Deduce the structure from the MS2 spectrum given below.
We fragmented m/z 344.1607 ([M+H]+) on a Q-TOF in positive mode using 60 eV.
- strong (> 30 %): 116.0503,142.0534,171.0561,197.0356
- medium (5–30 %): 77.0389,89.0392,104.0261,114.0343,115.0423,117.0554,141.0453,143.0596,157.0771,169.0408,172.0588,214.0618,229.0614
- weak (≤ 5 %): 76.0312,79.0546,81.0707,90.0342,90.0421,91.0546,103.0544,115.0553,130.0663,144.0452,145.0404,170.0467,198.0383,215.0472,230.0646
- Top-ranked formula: C18H21N3O4
- Molecular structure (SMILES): COC(=O)c1cc(C(=O)NC(C)C2CCCO2)n(-c2ccccc2)n1
